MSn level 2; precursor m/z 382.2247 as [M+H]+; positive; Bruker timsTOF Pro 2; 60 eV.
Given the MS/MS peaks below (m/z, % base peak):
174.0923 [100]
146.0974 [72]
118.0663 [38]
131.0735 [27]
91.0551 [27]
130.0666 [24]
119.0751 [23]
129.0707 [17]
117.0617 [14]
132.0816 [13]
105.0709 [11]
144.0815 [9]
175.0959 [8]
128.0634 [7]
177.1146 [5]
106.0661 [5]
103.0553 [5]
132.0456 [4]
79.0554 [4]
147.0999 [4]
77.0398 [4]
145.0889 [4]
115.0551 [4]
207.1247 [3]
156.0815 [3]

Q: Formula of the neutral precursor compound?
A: C21H27N5O2
Q: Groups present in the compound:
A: lactam; alcohol; benzene ring; piperidine; pyrimidine
Q: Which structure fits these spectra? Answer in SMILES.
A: OCC1CCCN(c2cc(NCc3cccc(N4CCCC4=O)c3)ncn2)C1
